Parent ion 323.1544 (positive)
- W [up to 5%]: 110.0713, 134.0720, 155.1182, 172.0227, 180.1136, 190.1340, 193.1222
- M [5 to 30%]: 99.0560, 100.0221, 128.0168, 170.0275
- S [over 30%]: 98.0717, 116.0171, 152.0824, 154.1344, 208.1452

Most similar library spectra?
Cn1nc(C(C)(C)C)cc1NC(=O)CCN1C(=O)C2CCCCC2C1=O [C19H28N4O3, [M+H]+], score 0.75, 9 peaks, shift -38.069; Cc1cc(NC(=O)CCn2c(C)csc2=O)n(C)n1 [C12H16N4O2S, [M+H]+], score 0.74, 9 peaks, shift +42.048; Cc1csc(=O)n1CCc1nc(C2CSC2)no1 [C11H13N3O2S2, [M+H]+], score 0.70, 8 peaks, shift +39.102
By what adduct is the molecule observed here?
[M+H]+
Chemical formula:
C15H22N4O2S
What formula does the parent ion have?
C15H23N4O2S+
Rings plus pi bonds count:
7
Suggested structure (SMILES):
Cc1csc(=O)n1CCC(=O)Nc1cc(C(C)(C)C)nn1C
Instrument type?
Bruker timsTOF Pro 2
Collision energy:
40 eV
CCS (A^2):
181.4
